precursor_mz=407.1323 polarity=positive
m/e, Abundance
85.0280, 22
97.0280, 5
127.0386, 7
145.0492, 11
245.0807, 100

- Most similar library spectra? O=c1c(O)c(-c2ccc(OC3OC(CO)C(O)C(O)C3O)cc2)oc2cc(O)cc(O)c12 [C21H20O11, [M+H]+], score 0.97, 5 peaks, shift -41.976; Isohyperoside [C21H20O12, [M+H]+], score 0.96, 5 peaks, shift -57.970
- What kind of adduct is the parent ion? [M+H]+
- Provide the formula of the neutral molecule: C20H22O9
- Precursor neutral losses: C6H10O5 (an anhydrohexose) to 245.0807
- Into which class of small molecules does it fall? Stilbenes / Stilbene glycosides
- Structural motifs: phenol; alcohol; glycoside; benzene ring
- Predicted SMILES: OCC1OC(Oc2cc(O)cc(C=Cc3ccc(O)c(O)c3)c2)C(O)C(O)C1O
- Name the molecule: Astringin
- Instrument: Orbitrap ID-X
- CE: NCE 15%
